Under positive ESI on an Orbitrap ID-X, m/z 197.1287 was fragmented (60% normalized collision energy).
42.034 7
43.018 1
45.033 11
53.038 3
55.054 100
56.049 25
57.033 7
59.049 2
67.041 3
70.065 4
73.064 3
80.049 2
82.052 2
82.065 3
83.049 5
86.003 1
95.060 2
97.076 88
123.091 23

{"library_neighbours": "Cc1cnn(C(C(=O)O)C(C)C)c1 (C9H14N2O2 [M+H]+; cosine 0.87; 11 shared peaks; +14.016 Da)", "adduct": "[M+H]+", "candidate_formulas": "C10H16N2O2 (+1.3 ppm), C7H17FN2O3 (-4.6 ppm)", "formula": "C10H16N2O2", "fragments": "123.091 C7H11N2+, 97.076 C5H9N2+, 83.049 C5H7O+, 57.033 C3H5O+, 55.054 C4H7+, 53.038 C4H5+, 45.033 C2H5O+", "groups": "carboxylic acid; pyrazole", "smiles": "Cc1cc(C)n(C(C)C(C)C(=O)O)n1"}
